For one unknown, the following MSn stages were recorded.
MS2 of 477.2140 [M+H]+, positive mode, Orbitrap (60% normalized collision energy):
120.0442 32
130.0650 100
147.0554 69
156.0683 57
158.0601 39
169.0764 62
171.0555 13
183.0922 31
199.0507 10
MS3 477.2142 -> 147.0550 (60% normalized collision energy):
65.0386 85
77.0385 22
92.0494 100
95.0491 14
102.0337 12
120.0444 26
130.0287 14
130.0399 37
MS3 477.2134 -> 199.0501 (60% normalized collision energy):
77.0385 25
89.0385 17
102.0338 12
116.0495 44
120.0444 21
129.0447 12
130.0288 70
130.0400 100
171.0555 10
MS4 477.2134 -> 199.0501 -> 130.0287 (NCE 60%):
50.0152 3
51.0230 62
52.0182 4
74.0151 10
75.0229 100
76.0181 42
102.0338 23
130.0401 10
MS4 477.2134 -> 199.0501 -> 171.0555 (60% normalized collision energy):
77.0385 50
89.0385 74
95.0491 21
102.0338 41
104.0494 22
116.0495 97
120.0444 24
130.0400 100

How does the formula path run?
C26H29N4O5+ -(C18H22N2O4)-> C8H7N2O+
C26H29N4O5+ -(C15H22N2O3)-> C11H7N2O2+ -(C3H3NO)-> C8H4NO+
C26H29N4O5+ -(C15H22N2O3)-> C11H7N2O2+ -(CO)-> C10H7N2O+
{"formula": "C26H28N4O5", "class": "Carboxylic acids and derivatives / Amino acids, peptides, and analogues", "smiles": "c1ccc2c(c1)N1C(=O)C(CC(C)C)NC1C2(O)CC(C(=O)OC)n1cnc2ccccc2c1=O"}
